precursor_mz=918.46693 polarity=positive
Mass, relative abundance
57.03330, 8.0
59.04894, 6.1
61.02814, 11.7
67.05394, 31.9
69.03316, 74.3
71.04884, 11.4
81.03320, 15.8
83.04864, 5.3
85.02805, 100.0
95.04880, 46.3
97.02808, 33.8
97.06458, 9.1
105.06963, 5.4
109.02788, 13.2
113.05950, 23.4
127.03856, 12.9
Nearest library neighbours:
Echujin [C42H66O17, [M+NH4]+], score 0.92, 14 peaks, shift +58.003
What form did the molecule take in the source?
[M+NH4]+
Determine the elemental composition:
C44H68O19
What's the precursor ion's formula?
C44H72NO19+
What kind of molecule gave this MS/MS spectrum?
Steroid lactones
How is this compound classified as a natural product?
Terpenoids / Steroids / Cardenolides
Contained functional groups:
ester; lactone; alcohol; methoxy; glycoside; steroid-type tetracycle
Please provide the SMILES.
COC1CC(OC2CCC3(C)C(CCC4C3CCC3(C)C(C5=CC(=O)OC5)C(OC(C)=O)CC43O)C2)OC(C)C1OC1OC(COC2OC(CO)C(O)C(O)C2O)C(O)C(O)C1O
Name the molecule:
challenge-055
Most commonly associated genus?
Nerium
Which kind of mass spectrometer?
Orbitrap ID-X
CE:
NCE 60%
